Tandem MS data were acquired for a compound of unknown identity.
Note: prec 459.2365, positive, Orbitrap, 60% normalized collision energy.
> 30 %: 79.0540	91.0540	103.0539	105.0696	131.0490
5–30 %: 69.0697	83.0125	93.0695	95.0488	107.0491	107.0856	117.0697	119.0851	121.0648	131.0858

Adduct [M+H]+ -> M = 459.2365 - 1.0073 = 458.2292 Da
Accurate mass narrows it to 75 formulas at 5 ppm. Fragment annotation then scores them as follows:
C27H35FO3S +0.3 ppm, 100%
C20H35N4O6P -0.4 ppm, 100%
C24H33F3O5 +2.7 ppm, 100%
C26H34O7 -2.7 ppm, 100%
Fragment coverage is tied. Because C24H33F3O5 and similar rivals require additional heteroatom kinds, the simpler C26H34O7 is chosen (-2.7 ppm; RDBE 10).
Reading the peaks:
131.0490 C9H7O+, loss of C17H28O6
121.0648 C8H9O+, loss of C18H26O6
117.0697 C9H9+, loss of C17H26O7
105.0696 C8H9+, loss of C18H26O7
103.0539 C8H7+, loss of C18H28O7
93.0695 C7H9+, loss of C19H26O7
91.0540 C7H7+, loss of C19H28O7
79.0540 C6H7+, loss of C20H28O7
69.0697 C5H9+, loss of C21H26O7; prenyl cation
These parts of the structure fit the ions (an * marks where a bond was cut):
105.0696 *C=CC=CC=CC=C*
103.0539 *C=CC=CC=CC=C*
69.0697 *CC=C(C)C
Taken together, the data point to fumagillin (C26H34O7; COC1C(OC(=O)C=CC=CC=CC=CC(=O)O)CCC2(CO2)C1C1(C)OC1CC=C(C)C).
Predicted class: Fatty acids and conjugates
Known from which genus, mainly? Aspergillus
